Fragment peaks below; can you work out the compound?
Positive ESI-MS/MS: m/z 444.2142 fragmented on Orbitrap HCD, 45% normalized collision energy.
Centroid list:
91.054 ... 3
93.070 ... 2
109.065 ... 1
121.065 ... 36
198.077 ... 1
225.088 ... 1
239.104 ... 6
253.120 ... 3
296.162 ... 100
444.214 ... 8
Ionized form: [M+H]+. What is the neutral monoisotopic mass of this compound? 443.2070. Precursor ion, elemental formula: C24H26N7O2+. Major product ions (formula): 296.162 C15H18N7+, 239.104 C12H11N6+, 121.065 C8H9O+. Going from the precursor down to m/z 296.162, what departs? C9H8O2. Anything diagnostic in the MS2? 91.054 = benzyl/tropylium. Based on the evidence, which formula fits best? C24H25N7O2. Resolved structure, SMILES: COc1ccccc1CC(=O)N1CCCN(c2ccc3nnc(-c4cccnc4)n3n2)CC1.
